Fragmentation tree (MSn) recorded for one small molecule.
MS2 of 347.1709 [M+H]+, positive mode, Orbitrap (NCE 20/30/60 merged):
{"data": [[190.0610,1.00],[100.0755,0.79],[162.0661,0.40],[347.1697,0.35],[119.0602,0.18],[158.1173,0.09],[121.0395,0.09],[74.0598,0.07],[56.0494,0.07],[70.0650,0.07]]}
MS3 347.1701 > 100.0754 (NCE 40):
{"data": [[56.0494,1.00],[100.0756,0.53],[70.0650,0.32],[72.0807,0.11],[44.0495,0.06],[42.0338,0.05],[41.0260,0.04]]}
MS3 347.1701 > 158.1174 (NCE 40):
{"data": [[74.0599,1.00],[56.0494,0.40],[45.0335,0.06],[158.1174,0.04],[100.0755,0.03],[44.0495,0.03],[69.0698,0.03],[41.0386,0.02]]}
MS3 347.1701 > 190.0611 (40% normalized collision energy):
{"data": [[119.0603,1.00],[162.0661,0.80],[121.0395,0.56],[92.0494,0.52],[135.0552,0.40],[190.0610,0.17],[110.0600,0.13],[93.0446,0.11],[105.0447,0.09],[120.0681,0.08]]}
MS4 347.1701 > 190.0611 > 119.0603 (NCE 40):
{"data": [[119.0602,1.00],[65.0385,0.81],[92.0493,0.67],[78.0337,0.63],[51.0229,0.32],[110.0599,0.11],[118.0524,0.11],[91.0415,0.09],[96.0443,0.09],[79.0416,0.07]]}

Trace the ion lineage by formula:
C17H23N4O4+ -(C12H13N3O3)-> C5H10NO+
C17H23N4O4+ -(C9H7N3O2)-> C8H16NO2+
C17H23N4O4+ -(C8H15NO2)-> C9H8N3O2+ -(C2HNO2)-> C7H7N2+
- Elemental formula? C17H22N4O4
- Any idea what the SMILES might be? Cn1nc(-c2ccco2)cc1NC(=O)N1CCOC2(CCCOC2)C1
